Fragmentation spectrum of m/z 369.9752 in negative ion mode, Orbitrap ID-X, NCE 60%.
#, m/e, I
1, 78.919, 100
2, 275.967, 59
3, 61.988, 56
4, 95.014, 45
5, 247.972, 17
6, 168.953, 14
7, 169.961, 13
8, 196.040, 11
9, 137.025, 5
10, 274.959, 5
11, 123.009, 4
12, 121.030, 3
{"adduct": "[M-H]-", "formula": "C14H14BrNO4S", "diagnostic_ions": "78.919 = bromide", "smiles": "COc1ccc(OC)c(S(=O)(=O)Nc2ccc(Br)cc2)c1"}
